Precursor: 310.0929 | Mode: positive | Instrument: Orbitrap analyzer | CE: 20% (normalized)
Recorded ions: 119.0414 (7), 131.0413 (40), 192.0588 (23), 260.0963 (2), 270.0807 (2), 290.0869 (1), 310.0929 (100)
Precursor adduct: [M+H]+
Formulas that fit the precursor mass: C10H12ClN9O (+0.9 ppm), C13H13F2N5S (-1.1 ppm), C8H17ClN7O2P (-4.4 ppm); 25 CHNOPSFCl formulas within 5 ppm
Chemical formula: C13H13F2N5S
Assign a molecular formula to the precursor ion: C13H14F2N5S+
What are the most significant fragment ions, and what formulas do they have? 192.0588 C9H10N3S+, 131.0413 C5H5F2N2+, 119.0414 C4H5F2N2+
Enter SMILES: Cc1sc2ncnc(NCc3nccn3C(F)F)c2c1C
